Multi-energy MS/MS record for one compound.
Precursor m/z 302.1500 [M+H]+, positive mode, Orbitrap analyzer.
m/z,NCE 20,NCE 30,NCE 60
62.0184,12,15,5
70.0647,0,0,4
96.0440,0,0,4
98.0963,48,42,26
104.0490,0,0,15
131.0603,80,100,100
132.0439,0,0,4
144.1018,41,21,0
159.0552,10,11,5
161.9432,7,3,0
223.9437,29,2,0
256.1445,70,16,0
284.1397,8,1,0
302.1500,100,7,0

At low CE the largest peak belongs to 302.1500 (C16H20N3O3+); by high CE, 131.0603 (C8H7N2+) is largest.
1. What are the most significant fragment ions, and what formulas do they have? 256.1445 C15H18N3O+, 159.0552 C9H7N2O+, 144.1018 C7H14NO2+, 131.0603 C8H7N2+, 104.0490 C7H6N+, 98.0963 C6H12N+
2. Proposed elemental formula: C16H19N3O3
3. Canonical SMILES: CC1(C(=O)O)CCCN(C(=O)Cc2cnn3ccccc23)C1
